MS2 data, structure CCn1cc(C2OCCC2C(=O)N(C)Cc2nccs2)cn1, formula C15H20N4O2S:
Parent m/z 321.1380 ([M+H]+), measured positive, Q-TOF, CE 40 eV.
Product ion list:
m/z=97.0288 h=100
m/z=86.0057 h=72
m/z=98.0062 h=58
m/z=109.0763 h=40
m/z=147.0923 h=25
m/z=193.0971 h=22
m/z=165.1028 h=21
m/z=129.0483 h=19
m/z=137.0718 h=17
m/z=119.0604 h=17
m/z=137.1080 h=16
m/z=123.0557 h=12
m/z=123.0922 h=11
m/z=69.0336 h=9
m/z=81.0447 h=8
m/z=175.0872 h=6
Collision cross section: 167.1
